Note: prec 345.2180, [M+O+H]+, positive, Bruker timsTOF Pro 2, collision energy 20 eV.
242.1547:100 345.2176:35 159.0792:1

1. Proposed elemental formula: C20H28N2O2
2. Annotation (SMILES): Cc1ccc(C(=O)NC2CCCC2N2CCC(O)C2)c2c1CCC2
